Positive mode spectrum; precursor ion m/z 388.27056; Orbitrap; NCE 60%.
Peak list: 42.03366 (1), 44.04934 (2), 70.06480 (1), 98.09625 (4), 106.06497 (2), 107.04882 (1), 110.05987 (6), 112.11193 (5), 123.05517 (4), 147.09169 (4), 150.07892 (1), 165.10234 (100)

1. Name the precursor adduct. [M+H]+
2. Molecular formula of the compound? C21H33N5O2
3. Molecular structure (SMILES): Cc1nc(CN2CCC(CNC(=O)c3cn(C)nc3C(C)(C)C)CC2)oc1C
